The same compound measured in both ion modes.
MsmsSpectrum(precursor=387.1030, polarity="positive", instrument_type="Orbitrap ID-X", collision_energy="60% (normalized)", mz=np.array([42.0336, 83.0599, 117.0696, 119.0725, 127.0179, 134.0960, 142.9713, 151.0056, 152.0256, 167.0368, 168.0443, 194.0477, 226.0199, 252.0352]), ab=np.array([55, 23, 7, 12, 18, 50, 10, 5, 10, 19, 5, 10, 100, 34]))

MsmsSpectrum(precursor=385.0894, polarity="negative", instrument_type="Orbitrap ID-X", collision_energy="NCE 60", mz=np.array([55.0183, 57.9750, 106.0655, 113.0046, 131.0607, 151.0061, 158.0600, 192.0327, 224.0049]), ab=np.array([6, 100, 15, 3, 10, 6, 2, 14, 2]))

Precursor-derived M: 386.0957 from 387.1030 as [M+H]+, 386.0967 from 385.0894 as [M-H]-.
1. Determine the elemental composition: C19H19ClN4OS
2. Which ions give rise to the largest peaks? from the [M+H]+ precursor, 252.0352 C11H11ClN3S+; 226.0199 C9H9ClN3S+; 134.0960 C9H12N+; 127.0179 C9H3O+; 42.0336 C2H4N+
3. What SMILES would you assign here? Cc1ccc(NC(=O)C(C)Sc2nnc(C)n2-c2cccc(Cl)c2)cc1
